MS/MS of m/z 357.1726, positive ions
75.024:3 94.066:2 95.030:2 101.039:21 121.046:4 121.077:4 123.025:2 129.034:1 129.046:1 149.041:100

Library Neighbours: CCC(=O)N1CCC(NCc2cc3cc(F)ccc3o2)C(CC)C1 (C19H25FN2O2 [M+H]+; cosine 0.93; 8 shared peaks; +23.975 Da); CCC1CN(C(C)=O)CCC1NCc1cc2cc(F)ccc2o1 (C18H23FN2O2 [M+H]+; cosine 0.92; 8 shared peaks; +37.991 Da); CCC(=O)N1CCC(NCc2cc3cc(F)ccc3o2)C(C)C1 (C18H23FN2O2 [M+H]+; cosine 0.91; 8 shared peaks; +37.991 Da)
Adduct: [M+H]+
Candidate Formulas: C19H21FN4O2 (+1.3 ppm), C15H26F2O7 (+1.9 ppm), C11H28N6O3S2 (-3.1 ppm), C14H30ClN2O4P (+6.0 ppm), C15H17FN10 (+8.9 ppm); 61 CHNOPSFCl formulas within 10 ppm
Formula: C19H21FN4O2
Fragments: 149.041 C9H6FO+, 121.046 C8H6F+
Groups: lactam, secondary amine, benzene ring, furan, pyrazole, aryl fluoride
Smiles: CN1C(=O)CC(CNCc2cc3cc(F)ccc3o2)C1c1cnn(C)c1
Instrument: Bruker timsTOF Pro 2
Collision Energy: 60 eV
Ccs: 188.7
